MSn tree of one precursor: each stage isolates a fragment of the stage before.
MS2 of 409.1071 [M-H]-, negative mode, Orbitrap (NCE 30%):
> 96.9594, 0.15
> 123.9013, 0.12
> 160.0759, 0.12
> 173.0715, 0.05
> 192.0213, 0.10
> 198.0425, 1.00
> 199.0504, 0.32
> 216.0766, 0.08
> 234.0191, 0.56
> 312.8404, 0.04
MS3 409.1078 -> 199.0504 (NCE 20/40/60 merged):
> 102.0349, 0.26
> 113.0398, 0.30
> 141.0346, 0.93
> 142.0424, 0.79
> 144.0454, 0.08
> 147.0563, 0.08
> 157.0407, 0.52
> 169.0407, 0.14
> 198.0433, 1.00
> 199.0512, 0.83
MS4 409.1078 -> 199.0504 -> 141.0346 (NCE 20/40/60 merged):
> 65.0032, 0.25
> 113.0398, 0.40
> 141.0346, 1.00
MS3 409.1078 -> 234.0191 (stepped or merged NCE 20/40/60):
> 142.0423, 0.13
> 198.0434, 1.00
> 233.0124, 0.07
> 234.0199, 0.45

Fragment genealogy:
C21H18ClN4O3- -(C10H11ClN2O)-> C11H7N2O2- -(CH2N2O)-> C10H5O-
What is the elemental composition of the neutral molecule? C21H19ClN4O3
Any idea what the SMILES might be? CC(=O)Nc1cccc(C(C)=NNC(=O)c2c(-c3ccccc3Cl)noc2C)c1
